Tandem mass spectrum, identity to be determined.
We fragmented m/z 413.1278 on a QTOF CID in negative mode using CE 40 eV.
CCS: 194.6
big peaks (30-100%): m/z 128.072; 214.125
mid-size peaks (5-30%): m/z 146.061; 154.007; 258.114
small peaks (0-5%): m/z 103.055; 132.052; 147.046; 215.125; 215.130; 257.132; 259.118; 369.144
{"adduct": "[M-H]-", "neutral_mass": "414.1346", "precursor_ion": "C22H22ClN2O4-", "fragments": "258.114 C15H16NO3-; 214.125 C14H16NO-; 154.007 C7H5ClNO-; 146.061 C9H8NO-; 128.072 C6H10NO2-", "formula": "C22H23ClN2O4", "rdbe": "12", "groups": "carboxylic acid; amide; benzene ring; pyrrolidine; aryl chloride", "smiles": "c1cccc(C(CC(=O)N2CCC(C)(C(=O)O)C2)NC(=O)c2ccccc2Cl)c1"}
